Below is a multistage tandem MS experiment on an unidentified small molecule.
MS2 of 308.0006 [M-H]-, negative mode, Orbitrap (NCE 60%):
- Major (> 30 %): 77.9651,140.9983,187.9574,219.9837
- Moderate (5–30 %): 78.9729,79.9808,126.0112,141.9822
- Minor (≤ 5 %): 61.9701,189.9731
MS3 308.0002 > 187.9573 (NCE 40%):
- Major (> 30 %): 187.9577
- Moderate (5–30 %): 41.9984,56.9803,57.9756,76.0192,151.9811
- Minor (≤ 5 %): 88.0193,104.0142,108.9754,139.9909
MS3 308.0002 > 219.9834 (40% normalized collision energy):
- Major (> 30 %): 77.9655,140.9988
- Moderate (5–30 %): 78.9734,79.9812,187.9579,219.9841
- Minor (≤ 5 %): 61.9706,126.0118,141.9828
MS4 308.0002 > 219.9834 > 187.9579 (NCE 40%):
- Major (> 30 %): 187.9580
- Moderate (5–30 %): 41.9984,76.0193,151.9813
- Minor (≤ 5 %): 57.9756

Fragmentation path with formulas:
C10H11ClNO6S- -(C4H8O4)-> C6H3ClNO2S-
C10H11ClNO6S- -(C3H4O3)-> C7H7ClNO3S- -(CH4O)-> C6H3ClNO2S-
{"formula": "C10H12ClNO6S", "smiles": "COc1cc(Cl)ccc1S(=O)(=O)NCC(O)C(=O)O"}
